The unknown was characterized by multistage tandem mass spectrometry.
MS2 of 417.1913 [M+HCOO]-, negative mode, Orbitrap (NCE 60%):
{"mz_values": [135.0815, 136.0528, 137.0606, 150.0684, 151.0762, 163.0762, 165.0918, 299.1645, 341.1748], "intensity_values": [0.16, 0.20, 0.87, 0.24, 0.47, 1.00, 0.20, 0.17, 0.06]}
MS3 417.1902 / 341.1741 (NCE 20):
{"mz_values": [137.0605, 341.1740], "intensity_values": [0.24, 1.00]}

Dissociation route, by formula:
C23H29O7-, minus C2H4O3 gives C21H25O4-
1. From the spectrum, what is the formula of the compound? C22H28O5
2. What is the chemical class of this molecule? Steroids and steroid derivatives / Hydroxysteroids
3. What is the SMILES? CC1CC2C3CCC4=CC(=O)C=CC4(C)C3C(=O)CC2(C)C1(O)C(=O)CO
4. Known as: meprednisone
